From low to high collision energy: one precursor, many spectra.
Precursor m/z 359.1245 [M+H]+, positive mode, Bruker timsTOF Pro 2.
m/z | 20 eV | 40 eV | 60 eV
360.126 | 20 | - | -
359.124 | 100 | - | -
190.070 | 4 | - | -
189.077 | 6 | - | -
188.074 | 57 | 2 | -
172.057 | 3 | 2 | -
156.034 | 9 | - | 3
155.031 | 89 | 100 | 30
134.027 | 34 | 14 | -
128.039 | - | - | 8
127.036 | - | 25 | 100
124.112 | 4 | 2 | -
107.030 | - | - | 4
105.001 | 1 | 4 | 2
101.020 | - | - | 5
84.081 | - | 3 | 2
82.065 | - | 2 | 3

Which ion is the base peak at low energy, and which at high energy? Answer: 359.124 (C16H21F2N2O3S+) and 127.036 (C7H5F2+), respectively.
Label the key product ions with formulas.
188.074 C8H14NO2S+, 155.031 C8H5F2O+, 134.027 C4H8NO2S+, 127.036 C7H5F2+
From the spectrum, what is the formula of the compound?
C16H20F2N2O3S
Canonical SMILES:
O=C(NC1CCN(S(=O)(=O)C2CC2)CC1)c1ccc(C(F)F)cc1
